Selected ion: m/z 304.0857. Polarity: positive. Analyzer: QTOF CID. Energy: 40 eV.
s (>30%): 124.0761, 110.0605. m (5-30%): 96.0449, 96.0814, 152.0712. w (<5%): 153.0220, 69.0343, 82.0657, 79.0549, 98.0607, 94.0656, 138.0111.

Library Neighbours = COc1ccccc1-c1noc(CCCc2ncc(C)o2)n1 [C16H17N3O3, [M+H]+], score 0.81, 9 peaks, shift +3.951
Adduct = [M+H]+
Candidate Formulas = C15H14ClN3O2 (+3.2 ppm), C10H14FN5O3S (-5.7 ppm), C10H20ClFNO4P (-6.0 ppm), C9H15F2NO8 (+6.1 ppm), C8H19ClFN5S2 (+9.8 ppm); 49 CHNOPSFCl formulas within 10 ppm
Formula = C15H14ClN3O2
Fragments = 124.0761 C7H10NO+; 110.0605 C6H8NO+; 96.0814 C6H10N+; 96.0449 C5H6NO+
Smiles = Cc1cnc(CCCc2nc(-c3ccccc3Cl)no2)o1
